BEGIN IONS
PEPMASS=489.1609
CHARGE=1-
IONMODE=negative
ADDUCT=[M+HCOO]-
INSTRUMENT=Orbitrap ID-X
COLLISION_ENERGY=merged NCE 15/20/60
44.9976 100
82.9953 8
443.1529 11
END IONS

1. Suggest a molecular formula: C25H24N4O2S
2. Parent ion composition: C26H25N4O4S-
3. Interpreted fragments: 443.1529 C25H23N4O2S-
4. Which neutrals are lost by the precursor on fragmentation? CH2O2 (formic acid from the adduct) to 443.1529
5. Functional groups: amide; lactam; benzene ring; thiophene; imidazole
6. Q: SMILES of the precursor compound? c1(C(=O)NC(CC)c2cccs2)ccc2c(c1)nc1n2CCN(Cc2ccccc2)C1=O
